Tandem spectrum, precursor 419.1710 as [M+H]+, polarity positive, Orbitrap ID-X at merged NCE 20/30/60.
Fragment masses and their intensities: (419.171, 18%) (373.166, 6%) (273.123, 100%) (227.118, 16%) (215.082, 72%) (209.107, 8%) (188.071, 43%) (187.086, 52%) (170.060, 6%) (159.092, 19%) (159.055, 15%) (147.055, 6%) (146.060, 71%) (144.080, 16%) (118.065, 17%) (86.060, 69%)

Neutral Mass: 418.1641
Formula: C23H22N4O4
Rdbe: 15
Class: Carboxylic acids and derivatives
Groups: carboxylic acid, amide, benzene ring, indole, pyrimidine
Smiles: O=C(CCCn1cnc2ccccc2c1=O)NC(Cc1c[nH]c2ccccc12)C(=O)O
